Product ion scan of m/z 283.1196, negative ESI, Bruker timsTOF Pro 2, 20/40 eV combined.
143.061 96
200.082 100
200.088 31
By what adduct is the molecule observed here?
[M-H]-
Monoisotopic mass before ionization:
284.1273
Candidate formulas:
C15H24OS2 (+0.1 ppm), C15H16N4O2 (-1.6 ppm), C7H18ClFN8O (-2.6 ppm), C10H19F3N4S (-4.8 ppm); 25 CHNOPSFCl formulas within 10 ppm
Which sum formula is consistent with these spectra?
C15H16N4O2
Library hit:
2-[(cyclopropylcarbamoyl)amino]-N-(quinolin-3-yl)acetamide
Candidate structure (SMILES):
O=C(CNC(=O)NC1CC1)Nc1cnc2ccccc2c1
